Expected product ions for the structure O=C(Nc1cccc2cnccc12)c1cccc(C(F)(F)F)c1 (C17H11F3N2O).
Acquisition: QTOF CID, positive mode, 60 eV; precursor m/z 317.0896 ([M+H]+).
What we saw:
• m/z:89.039, RelativeIntensity:4
• m/z:90.047, RelativeIntensity:6
• m/z:91.054, RelativeIntensity:5
• m/z:116.050, RelativeIntensity:3
• m/z:117.058, RelativeIntensity:100
• m/z:128.050, RelativeIntensity:2
• m/z:143.061, RelativeIntensity:6
• m/z:144.069, RelativeIntensity:25
• m/z:145.026, RelativeIntensity:13
• m/z:146.060, RelativeIntensity:8
• m/z:171.056, RelativeIntensity:3
• m/z:173.023, RelativeIntensity:3
